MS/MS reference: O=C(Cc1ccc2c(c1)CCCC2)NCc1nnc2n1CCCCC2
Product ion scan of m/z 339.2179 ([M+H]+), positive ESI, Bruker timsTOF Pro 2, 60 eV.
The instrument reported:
79.055 4
83.049 5
91.055 11
96.056 29
96.082 14
105.071 15
115.055 9
117.071 32
122.072 4
129.070 6
130.078 19
138.103 76
143.086 4
145.102 63
150.103 100
167.130 16
CCS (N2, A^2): 187.0
